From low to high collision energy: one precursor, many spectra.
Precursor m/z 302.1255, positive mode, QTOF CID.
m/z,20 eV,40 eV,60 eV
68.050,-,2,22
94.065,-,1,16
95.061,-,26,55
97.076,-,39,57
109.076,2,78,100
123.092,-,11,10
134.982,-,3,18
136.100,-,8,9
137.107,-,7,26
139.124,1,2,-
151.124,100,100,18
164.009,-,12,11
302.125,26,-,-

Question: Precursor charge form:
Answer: [M+H]+
Question: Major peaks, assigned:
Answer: 164.009 C4H4F2N3S+, 151.124 C9H15N2+, 137.107 C8H13N2+, 134.982 C3HF2N2S+, 123.092 C7H11N2+, 97.076 C5H9N2+, 95.061 C5H7N2+
Question: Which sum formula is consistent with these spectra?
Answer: C12H17F2N5S
Question: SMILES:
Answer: Cn1cc(CNc2nnc(C(F)F)s2)c(C(C)(C)C)n1
